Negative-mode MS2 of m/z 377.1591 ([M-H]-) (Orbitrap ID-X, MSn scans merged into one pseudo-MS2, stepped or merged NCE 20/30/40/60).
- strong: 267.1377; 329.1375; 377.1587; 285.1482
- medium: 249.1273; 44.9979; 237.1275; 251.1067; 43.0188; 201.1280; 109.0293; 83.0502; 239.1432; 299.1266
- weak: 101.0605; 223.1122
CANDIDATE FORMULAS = C15H27ClN4O5 (-1.6 ppm), C20H26O7 (-3.9 ppm), C12H28ClFN4O6 (-4.7 ppm); 43 CHNOPSFCl formulas within 5 ppm
FORMULA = C20H26O7
FRAGMENTS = 329.1375 C19H21O5-, 285.1482 C18H21O3-, 267.1377 C18H19O2-, 251.1067 C17H15O2-, 201.1280 C14H17O-, 109.0293 C6H5O2-, 44.9979 CHO2-, 43.0188 C2H3O-
SMILES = C12CC(C)C3(CC(c4ccoc4)OC3=O)C3C(O)CCC(O)(CO1)C23CO
NAME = challenge-201
